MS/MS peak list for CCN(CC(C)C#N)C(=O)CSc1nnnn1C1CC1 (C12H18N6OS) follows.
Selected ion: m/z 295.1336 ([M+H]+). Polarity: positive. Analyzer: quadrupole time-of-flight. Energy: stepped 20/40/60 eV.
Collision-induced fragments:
[68.0499,11] <C4H6N+>
[90.0374,25] <C3H8NS+>
[100.0217,12] <C4H6NS+>
[111.0556,47] <C5H7N2O+>
[125.1076,14] <C7H13N2+>
[130.0323,24] <C5H8NOS+>
[139.0868,14] <C7H11N2O+>
[143.0639,43] <C6H11N2S+>
[157.0798,26] <C7H13N2S+>
[183.0338,23] <C6H7N4OS+>
[185.0748,100] <C8H13N2OS+>
[295.1333,32] <C12H19N6OS+>
CCS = 160.5
